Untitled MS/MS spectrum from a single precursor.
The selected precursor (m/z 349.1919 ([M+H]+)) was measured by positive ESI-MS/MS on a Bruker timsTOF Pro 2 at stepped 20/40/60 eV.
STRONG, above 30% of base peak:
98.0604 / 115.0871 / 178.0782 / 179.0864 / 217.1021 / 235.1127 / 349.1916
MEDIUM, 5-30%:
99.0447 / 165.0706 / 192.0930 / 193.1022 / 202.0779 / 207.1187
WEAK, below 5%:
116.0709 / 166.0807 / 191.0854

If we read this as [M+H]+, the neutral should be 349.1919 - 1.0073 = 348.1846 Da.
Formula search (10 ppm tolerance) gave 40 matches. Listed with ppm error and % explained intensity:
C13H26FN6O2P +2.1 ppm, 84%
C22H24N2O2 +2.4 ppm, 99%
C12H22F2N8O2 +3.6 ppm, 86%
C14H28N4O4S +4.3 ppm, 72%
C15H21FN8O +6.9 ppm, 97%
The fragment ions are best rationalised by C22H24N2O2 (delta +2.4 ppm, RDBE 12).
Working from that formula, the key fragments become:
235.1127 C17H15O+, loss of C5H10N2O
217.1021 C17H13+, loss of C5H12N2O2
202.0779 C16H10+, loss of C6H15N2O2
193.1022 C15H13+, loss of C7H12N2O2
179.0864 C14H11+, loss of C8H14N2O2
178.0782 C14H10+, loss of C8H15N2O2
165.0706 C13H9+, loss of C9H16N2O2
115.0871 C5H11N2O+, loss of C17H14O
98.0604 C5H8NO+, loss of C17H17NO
Fragmentation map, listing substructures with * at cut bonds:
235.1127 *C(=O)CCCc1ccc2c(c1)-c1ccccc1C2
193.1022 *CCc1ccc2c(c1)-c1ccccc1C2
179.0864 *Cc1ccc2c(c1)-c1ccccc1C2
178.0782 *Cc1ccc2c(c1)-c1ccccc1C2
Best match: O=C1CCC(NC(=O)CCCc2ccc3c(c2)-c2ccccc2C3)CN1 [C22H24N2O2]
